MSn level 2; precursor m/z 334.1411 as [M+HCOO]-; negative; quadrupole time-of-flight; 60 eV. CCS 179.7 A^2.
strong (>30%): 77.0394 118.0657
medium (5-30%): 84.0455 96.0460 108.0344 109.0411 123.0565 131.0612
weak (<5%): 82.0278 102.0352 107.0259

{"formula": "C15H19N3O3", "rdbe": "8", "groups": "alcohol, urea, benzene ring", "smiles": "Cc1noc(C)c1CNC(=O)NC(CO)c1ccccc1"}
